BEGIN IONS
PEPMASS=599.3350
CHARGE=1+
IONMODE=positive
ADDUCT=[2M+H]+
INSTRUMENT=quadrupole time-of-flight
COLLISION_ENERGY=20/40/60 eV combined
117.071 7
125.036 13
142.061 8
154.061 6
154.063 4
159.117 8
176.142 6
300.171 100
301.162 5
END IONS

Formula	C17H21N3O2
Smiles	Cc1[nH]c(=O)[nH]c1C(=O)N1CC(C)(C)CC1c1ccccc1
